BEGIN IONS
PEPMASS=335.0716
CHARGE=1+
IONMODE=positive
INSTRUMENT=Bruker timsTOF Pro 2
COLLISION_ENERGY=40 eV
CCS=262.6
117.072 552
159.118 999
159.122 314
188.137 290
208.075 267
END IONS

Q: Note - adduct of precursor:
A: [M+H]+
Q: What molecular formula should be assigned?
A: C15H15ClN4OS
Q: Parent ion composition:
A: C15H16ClN4OS+
Q: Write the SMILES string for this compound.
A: n1nc(C)c(C(=O)N2CCN(C3CC3)c3ccc(Cl)cc32)s1
